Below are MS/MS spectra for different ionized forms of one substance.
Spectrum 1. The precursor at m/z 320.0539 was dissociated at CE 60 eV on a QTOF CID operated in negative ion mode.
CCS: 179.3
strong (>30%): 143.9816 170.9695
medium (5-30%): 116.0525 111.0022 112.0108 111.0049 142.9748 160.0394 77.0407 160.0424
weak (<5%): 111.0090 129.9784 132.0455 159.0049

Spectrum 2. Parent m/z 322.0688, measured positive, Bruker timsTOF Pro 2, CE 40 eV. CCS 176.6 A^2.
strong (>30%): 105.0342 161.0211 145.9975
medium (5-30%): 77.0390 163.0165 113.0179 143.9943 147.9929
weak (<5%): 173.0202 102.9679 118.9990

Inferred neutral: 321.0612 from 320.0539 as [M-H]-, 321.0615 from 322.0688 as [M+H]+
Formula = C14H15N3O2S2
Fragments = from the [M-H]- precursor, 170.9695 C5H3N2OS2-, 143.9816 C4H4N2S2-, 142.9748 C4H3N2S2-, 112.0108 C4H4N2S-, 111.0022 C4H3N2S-
Smiles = CSc1sc(NC(=O)CNC(=O)c2ccccc2)nc1C
